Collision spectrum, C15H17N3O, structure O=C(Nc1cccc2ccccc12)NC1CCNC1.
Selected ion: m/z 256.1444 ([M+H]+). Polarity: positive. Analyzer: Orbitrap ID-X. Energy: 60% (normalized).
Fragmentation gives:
70.065:1.000
87.092:0.276
142.066:0.094
115.055:0.068
144.081:0.056
68.050:0.039
145.065:0.032
113.071:0.028
